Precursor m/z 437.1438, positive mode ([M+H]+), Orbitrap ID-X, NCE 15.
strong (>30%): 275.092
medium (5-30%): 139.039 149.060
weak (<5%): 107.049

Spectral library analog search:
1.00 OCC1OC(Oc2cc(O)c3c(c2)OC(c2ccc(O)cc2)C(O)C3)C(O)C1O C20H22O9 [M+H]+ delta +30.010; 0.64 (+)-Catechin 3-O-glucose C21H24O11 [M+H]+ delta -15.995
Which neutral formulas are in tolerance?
C16H29N4O4PS2 (-0.6 ppm), C21H24O10 (-1.0 ppm), C24H27Cl2FO2 (-1.6 ppm), C17H24Cl2F2N6O (+2.0 ppm); 124 CHNOPSFCl formulas within 5 ppm
Chemical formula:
C21H24O10
Calculated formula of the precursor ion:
C21H25O10+
MS2 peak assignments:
275.092 C15H15O5+, 149.060 C9H9O2+, 139.039 C7H7O3+, 107.049 C7H7O+
What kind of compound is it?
Flavonoids / Flavonoid glycosides
Natural-product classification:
Shikimates and Phenylpropanoids > Flavonoids
Structural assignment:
OCC1OC(Oc2cc(O)c3c(c2)OC(c2ccc(O)cc2)C(O)C3)C(O)C(O)C1O
